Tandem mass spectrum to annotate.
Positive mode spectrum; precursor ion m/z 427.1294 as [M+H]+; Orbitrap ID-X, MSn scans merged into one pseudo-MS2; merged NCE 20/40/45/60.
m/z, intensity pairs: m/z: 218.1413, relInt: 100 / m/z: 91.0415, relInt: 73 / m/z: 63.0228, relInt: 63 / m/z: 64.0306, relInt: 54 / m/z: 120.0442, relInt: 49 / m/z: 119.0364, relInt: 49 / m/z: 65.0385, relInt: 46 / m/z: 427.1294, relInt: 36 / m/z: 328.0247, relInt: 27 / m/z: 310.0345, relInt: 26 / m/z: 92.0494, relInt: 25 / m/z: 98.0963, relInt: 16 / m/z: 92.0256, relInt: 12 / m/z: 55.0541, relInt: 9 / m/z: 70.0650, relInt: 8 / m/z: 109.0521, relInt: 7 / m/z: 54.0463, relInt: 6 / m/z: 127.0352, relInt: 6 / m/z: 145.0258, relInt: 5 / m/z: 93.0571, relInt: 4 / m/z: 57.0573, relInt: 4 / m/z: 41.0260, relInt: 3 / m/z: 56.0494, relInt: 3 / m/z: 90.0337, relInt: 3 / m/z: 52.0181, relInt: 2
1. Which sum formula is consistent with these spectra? C20H21F3N2O3S
2. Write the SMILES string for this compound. c1(C(F)(F)F)cccc(S(=O)(=O)Nc2ccc(C(=O)N3CCCCCC3)cc2)c1
